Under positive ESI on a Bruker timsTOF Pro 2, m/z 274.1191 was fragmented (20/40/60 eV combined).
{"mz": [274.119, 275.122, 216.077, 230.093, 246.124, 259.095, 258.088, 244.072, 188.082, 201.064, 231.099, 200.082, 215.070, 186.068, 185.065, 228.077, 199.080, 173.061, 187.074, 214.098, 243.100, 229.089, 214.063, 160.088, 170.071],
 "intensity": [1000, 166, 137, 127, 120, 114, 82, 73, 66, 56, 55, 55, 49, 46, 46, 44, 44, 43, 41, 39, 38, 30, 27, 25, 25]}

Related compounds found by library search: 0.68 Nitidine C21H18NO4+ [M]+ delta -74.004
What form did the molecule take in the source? [M+H]+
Formulas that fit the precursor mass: C14H15N3O3 (+1.8 ppm), C14H18ClF2N (+8.2 ppm), C8H20ClN3O5 (+9.8 ppm); 25 CHNOPSFCl formulas within 10 ppm
Which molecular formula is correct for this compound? C14H15N3O3
Key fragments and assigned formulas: 246.124 C13H16N3O2+; 230.093 C12H12N3O2+; 216.077 C11H10N3O2+
Key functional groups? methoxy, nitrile, benzene ring
Give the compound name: 2-[3-(2,4-dimethoxyphenyl)-1,2,4-oxadiazol-5-yl]-2-methylpropanenitrile
Assigned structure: COc1ccc(-c2noc(C(C)(C)C#N)n2)c(OC)c1
